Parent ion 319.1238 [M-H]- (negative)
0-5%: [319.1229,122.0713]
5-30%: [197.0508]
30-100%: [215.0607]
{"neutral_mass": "320.1307", "formula": "C15H20N4O2S", "fragments": "215.0607 C7H11N4O2S-; 197.0508 C7H9N4OS-", "rdbe": "8", "smiles": "Cn1c(CNS(=O)(=O)CCc2ccccc2)nnc1C1CC1", "instrument": "Bruker timsTOF Pro 2", "collision_energy": "20 eV", "ccs": "252.9"}
